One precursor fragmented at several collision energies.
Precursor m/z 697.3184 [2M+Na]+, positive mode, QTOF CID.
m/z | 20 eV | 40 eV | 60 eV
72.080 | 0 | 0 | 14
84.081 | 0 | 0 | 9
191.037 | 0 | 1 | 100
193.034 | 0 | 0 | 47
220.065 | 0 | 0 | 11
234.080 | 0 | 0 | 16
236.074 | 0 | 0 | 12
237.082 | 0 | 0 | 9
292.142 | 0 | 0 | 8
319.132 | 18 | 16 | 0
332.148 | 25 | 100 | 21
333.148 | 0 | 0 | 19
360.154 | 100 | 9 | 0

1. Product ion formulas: 360.154 C17H19N7NaO+, 319.132 C17H15N6O+, 72.080 C4H10N+
2. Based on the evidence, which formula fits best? C17H19N7O
3. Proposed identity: 2-[(1H-pyrazol-1-yl)methyl]-1-[4-(1H-1,2,3,4-tetrazol-1-yl)benzoyl]piperidine
4. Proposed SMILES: O=C(c1ccc(-n2cnnn2)cc1)N1CCCCC1Cn1cccn1
